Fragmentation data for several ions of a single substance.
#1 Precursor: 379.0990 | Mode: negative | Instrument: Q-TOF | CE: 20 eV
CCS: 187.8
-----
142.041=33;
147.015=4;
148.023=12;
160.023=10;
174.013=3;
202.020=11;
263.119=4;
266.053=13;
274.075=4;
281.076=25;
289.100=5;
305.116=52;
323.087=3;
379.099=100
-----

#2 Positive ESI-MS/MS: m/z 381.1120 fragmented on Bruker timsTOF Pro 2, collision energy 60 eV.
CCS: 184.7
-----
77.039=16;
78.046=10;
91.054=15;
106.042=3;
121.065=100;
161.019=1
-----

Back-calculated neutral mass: 380.1063 from 379.0990 as [M-H]-; 380.1047 from 381.1120 as [M+H]+.
Question: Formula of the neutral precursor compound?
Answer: C18H16N6O2S
Question: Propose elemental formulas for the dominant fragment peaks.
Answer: from the [M+H]+ precursor, 121.065 C8H9O+, 91.054 C7H7+, 78.046 C6H6+, 77.039 C6H5+
Question: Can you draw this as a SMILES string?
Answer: COc1ccc(CNC(=O)CSc2nc3ccccc3c3nnnn23)cc1
Question: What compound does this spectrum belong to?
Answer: N-[(4-methoxyphenyl)methyl]-2-{[1,2,3,4]tetrazolo[1,5-c]quinazolin-5-ylsulfanyl}acetamide
